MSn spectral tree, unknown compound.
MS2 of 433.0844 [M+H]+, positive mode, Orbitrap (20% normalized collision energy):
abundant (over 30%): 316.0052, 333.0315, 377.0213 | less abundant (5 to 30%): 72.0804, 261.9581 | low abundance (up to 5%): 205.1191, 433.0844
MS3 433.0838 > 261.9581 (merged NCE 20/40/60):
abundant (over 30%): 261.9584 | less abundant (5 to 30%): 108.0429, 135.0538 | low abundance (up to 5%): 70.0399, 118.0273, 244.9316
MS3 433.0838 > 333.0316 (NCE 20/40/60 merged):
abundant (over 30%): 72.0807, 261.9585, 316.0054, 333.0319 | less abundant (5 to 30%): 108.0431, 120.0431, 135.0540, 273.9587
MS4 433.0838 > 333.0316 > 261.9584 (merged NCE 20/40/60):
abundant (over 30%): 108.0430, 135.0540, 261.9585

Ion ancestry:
C14H22IN6O2+ -(C9H17NO2)-> C5H5IN5+
C14H22IN6O2+ -(C5H8O2)-> C9H14IN6+ -(C4H9N)-> C5H5IN5+
Which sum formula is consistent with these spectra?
C14H21IN6O2
Putative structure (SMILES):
C(CCCn1nc(I)c2c(N)ncnc21)NC(=O)OC(C)(C)C
